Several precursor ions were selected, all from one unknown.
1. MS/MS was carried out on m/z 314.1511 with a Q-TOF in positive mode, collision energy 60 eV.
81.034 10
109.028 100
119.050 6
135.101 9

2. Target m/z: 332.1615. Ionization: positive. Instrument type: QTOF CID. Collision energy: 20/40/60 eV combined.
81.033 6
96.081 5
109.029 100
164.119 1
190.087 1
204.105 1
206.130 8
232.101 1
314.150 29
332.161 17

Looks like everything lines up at 331.1544 from 314.1511 as [M+H-H2O]+, 331.1542 from 332.1615 as [M+H]+ neutral.
Question: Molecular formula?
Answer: C17H21N3O4
Question: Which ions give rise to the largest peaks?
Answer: from the [M+H]+ precursor, 314.150 C17H20N3O3+; 206.130 C11H16N3O+; 109.029 C6H5O2+; 96.081 C6H10N+; 81.033 C5H5O+
Question: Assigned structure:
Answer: O=C(c1coc(C)c1)N1CCCC(O)(Cc2nc(C3CC3)no2)C1
Question: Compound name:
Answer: 3-[(3-cyclopropyl-1,2,4-oxadiazol-5-yl)methyl]-1-(5-methylfuran-3-carbonyl)piperidin-3-ol
